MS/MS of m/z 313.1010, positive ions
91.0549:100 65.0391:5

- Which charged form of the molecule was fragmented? [M+H]+
- Which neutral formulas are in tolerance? C17H16N2O2S (+1.5 ppm), C10H18F5O3P (+7.5 ppm), C11H21ClN2O4S (+8.5 ppm); 56 CHNOPSFCl formulas within 10 ppm
- Which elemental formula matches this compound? C17H16N2O2S
- Assign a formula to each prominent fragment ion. 91.0549 C7H7+; 65.0391 C5H5+
- Which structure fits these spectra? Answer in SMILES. COc1ccccc1Cc1nnc(SCc2ccccc2)o1
- MS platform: Bruker timsTOF Pro 2
- CE: 60 eV
- Collision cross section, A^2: 173.7
